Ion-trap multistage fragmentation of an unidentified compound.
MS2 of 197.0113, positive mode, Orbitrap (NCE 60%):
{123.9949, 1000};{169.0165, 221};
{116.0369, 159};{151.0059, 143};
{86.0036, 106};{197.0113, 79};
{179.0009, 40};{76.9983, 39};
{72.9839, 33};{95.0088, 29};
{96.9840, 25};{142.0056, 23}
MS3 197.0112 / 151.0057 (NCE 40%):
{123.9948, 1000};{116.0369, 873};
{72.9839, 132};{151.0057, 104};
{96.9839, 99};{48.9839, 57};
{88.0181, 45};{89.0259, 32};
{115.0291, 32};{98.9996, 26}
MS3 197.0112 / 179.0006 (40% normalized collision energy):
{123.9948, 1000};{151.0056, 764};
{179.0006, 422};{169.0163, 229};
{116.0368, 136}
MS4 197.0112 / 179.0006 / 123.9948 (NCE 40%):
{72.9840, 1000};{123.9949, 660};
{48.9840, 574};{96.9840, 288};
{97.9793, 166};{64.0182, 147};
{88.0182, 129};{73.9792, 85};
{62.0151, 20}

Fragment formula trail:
C8H6ClN2O2+, minus CH2O2 gives C7H4ClN2+
C8H6ClN2O2+, minus H2O gives C8H4ClN2O+, minus C2HNO gives C6H3ClN+
PRECURSOR_TYPE: [M+H]+
State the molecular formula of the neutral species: C8H5ClN2O2
SMILES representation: O=C(O)c1ncn2cc(Cl)ccc12
